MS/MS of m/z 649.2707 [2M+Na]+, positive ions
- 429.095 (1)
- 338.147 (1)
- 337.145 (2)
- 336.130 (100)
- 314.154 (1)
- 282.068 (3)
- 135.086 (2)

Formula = C15H18F3N3O
Instrument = Bruker timsTOF Pro 2
Collision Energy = 40 eV
Ccs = 233.1
